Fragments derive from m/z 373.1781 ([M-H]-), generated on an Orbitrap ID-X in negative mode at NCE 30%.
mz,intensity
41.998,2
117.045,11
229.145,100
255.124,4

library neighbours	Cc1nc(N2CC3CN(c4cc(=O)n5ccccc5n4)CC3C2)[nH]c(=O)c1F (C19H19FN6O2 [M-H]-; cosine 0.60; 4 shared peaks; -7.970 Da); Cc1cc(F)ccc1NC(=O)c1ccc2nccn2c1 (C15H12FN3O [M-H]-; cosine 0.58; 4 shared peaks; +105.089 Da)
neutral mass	374.1855
candidate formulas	C17H27FN2O6 (+0.2 ppm), C21H22N6O (-0.4 ppm), C23H25F3O (-1.0 ppm), C12H31ClN6O3S (-3.5 ppm); 39 CHNOPSFCl formulas within 5 ppm
formula	C21H22N6O
fragments	255.124 C14H15N4O-; 229.145 C13H17N4-; 117.045 C7H5N2-
diagnostic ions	41.998 = cyanate
rdbe	14
class	Benzene and substituted derivatives / N-phenylureas
smiles	CN1CCC(NC(=O)Nc2ccc(C#N)cc2)CC1c1nc2ccccc2[nH]1
name	Glasdegib
